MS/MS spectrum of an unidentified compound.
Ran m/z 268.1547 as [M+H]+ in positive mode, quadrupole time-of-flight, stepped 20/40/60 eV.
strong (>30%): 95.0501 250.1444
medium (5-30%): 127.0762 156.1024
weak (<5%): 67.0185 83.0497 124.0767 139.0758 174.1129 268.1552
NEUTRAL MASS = 267.1471
FORMULA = C14H21NO4
SMILES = C(CNC(=O)C=C1CCC1)(C(=O)O)C1CCOCC1
NAME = 3-(2-cyclobutylideneacetamido)-2-(oxan-4-yl)propanoic acid
